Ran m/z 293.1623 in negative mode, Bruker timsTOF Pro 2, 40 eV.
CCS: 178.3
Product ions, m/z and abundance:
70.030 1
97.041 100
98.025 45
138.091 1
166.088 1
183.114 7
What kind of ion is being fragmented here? [M-H]-. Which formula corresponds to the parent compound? C14H22N4O3. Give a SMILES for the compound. CC(C)CN1CC(C(=O)NCCc2nc(C)no2)CC1=O. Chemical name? N-[2-(3-methyl-1,2,4-oxadiazol-5-yl)ethyl]-1-(2-methylpropyl)-5-oxopyrrolidine-3-carboxamide.
